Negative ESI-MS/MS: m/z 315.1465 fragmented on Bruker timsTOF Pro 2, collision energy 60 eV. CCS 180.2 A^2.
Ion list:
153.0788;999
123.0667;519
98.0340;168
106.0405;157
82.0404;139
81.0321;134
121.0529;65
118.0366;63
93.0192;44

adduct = [M-H]-
fragments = 153.0788 C6H9N4O-; 123.0667 C5H7N4-; 98.0340 C3H4N3O-
formula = C16H20N4O3
smiles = COc1ccc(C)cc1CC(=O)NC1CCOC1c1ncn[nH]1
